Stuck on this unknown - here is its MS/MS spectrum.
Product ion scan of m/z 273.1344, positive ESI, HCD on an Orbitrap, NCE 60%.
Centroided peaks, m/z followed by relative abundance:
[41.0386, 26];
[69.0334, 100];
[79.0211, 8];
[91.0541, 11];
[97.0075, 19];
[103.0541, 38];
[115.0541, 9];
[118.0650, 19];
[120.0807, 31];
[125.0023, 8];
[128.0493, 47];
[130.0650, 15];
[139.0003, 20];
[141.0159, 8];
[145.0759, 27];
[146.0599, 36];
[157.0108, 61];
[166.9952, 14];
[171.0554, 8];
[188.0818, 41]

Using [M+H]+, the arithmetic 273.1344 - 1.0073 gives 272.1271 Da for M.
Considering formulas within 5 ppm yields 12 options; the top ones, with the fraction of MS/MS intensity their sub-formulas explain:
C14H16N4O2 -0.7 ppm, 80%
C6H18ClFN8O -1.8 ppm, 33%
C9H17ClN8 +2.4 ppm, 33%
C11H17FN4O3 -4.9 ppm, 41%
Fragments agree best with C14H16N4O2, which has 9 rings plus double bonds and a -0.7 ppm error.
So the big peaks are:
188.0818 C10H10N3O+, loss of C4H7NO
146.0599 C9H8NO+, loss of C5H9N3O
128.0493 C9H6N+, loss of C5H11N3O2
103.0541 C8H7+, loss of C6H10N4O2
69.0334 C4H5O+, loss of C10H12N4O
Assign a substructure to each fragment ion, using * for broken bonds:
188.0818 *C(Cc1ccccc1)c1n[nH]c(=O)[nH]1
146.0599 *C(=O)NC(*)Cc1ccccc1
103.0541 *C(*)Cc1ccccc1
69.0334 *C(=O)C1CC1
What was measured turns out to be O=C(NC(Cc1ccccc1)c1n[nH]c(=O)[nH]1)C1CC1, i.e. C14H16N4O2.
